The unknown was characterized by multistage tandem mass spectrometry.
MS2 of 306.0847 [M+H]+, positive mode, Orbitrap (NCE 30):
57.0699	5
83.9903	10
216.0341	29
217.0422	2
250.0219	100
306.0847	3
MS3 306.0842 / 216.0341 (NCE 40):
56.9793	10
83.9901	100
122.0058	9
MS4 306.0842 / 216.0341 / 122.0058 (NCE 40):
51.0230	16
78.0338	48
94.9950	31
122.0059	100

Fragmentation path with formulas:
C13H16N5S2+, minus C4H10S gives C9H6N5S+
What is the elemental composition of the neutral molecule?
C13H15N5S2
What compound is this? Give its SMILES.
CC(C)(C)SCc1nnc2sc(-c3cccnc3)nn12
